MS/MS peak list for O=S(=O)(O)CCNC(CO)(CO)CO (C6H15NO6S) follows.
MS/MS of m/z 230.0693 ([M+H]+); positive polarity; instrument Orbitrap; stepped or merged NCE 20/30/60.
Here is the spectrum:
S (>30%)	230.0697 [C6H16NO6S+] 138.0220 [C3H8NO3S+] 126.0220 [C2H8NO3S+] 56.0494 [C3H6N+]
M (5-30%)	212.0591 [C6H14NO5S+] 164.0378 [C5H10NO3S+] 120.0114 [C3H6NO2S+] 108.0114 [C2H6NO2S+] 57.0334 [C3H5O+] 44.0495 [C2H6N+]
W (<5%)	68.0493 [C4H6N+] 42.0338 [C2H4N+]
